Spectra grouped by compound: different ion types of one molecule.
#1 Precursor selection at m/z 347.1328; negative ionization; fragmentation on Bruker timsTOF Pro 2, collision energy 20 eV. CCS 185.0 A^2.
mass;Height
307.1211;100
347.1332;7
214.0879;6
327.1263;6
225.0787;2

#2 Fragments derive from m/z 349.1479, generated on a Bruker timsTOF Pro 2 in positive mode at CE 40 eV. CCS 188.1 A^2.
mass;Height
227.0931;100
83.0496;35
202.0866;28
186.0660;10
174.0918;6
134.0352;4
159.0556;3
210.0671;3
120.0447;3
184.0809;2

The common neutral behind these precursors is 348.1401 from 347.1328 as [M-H]-; 348.1406 from 349.1479 as [M+H]+.
Molecular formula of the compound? C17H18F2N4O2
Annotate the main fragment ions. from the [M+H]+ precursor, 227.0931 C12H11N4O+, 202.0866 C12H12NO2+, 174.0918 C11H12NO+, 134.0352 C6H4N3O+, 83.0496 C5H7O+
Structure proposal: Cc1[nH]nc(C(F)F)c1NC(=O)c1cccc(NC(=O)C2CC2C)c1
Structure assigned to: N-[3-(difluoromethyl)-5-methyl-1H-pyrazol-4-yl]-3-(2-methylcyclopropaneamido)benzamide
